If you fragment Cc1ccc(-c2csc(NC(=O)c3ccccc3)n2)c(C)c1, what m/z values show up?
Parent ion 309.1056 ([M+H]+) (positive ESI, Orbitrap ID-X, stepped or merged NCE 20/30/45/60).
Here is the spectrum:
high [>30%]: 309.1057 [C18H17N2OS+] / 105.0333 [C7H5O+] | mid [5-30%]: 95.0489 / 77.0384 [C6H5+] | low [<5%]: 291.0955 [C18H15N2S+]
